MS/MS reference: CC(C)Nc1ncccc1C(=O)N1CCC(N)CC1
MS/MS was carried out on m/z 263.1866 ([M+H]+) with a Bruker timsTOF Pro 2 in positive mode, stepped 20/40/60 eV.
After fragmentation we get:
78.0343:4.0
84.0813:3.3
93.0451:24.5
103.0297:4.6
104.0500:5.9
121.0401:32.0
123.0557:5.5
144.0685:3.8
145.0764:100.0
163.0871:79.5
221.1399:11.6
263.1873:73.2
